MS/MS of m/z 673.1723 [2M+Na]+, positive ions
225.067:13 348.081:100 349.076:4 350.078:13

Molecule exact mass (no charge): 325.0919
Assigned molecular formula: C14H19N3O2S2
Which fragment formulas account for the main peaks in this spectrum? 348.081 C14H19N3NaO2S2+
Instrument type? Bruker timsTOF Pro 2
Collision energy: 40 eV
Collision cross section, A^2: 247.0
